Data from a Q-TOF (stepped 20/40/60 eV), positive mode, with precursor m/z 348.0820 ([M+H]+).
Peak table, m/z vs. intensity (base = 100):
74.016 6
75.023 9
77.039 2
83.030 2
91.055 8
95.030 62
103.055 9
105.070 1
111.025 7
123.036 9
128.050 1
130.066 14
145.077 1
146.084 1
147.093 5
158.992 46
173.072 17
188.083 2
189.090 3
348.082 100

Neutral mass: 347.0740. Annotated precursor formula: C16H15FN3O3S+. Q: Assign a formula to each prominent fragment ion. 158.992 C6H4FO2S+, 103.055 C8H7+, 95.030 C6H4F+. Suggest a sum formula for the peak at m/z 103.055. C8H7+. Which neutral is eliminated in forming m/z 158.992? C10H11N3O. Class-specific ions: 77.039 = phenyl. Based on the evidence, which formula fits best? C16H14FN3O3S. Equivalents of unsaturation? 11. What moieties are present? sulfonamide, benzene ring, aryl fluoride. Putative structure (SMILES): O=S(=O)(Nc1nnc(CCc2ccccc2)o1)c1ccccc1F.
